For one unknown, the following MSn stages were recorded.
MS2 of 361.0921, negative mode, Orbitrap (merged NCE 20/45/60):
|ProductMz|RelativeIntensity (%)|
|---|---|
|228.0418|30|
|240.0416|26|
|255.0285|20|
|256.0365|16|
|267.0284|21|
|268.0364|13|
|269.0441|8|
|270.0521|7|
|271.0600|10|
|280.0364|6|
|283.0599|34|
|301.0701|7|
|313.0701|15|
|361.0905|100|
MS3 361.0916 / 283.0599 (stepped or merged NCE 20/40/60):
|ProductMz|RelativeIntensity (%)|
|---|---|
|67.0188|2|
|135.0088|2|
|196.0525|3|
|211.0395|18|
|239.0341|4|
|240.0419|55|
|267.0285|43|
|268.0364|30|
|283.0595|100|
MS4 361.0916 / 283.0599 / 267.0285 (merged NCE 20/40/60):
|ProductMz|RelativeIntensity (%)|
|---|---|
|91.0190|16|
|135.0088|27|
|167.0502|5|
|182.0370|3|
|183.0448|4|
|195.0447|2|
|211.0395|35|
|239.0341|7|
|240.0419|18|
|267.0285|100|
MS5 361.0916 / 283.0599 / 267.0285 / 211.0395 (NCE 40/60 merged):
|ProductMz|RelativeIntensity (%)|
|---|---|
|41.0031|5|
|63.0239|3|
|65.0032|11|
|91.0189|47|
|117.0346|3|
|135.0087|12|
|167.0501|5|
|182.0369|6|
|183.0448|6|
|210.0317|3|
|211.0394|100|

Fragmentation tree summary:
C18H17O8-, minus C2H6O3 gives C16H11O5-, minus CH4 gives C15H7O5-, minus C2O2 gives C13H7O3-
{"adduct": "[M-H]-", "formula": "C18H18O8", "class": "Organoheterocyclic compounds > Benzopyrans > 1-benzopyrans", "name": "Secosterigmatocystin", "smiles": "COc1cc(O)c(C(CO)C(O)CO)c2oc3cccc(O)c3c(=O)c12"}
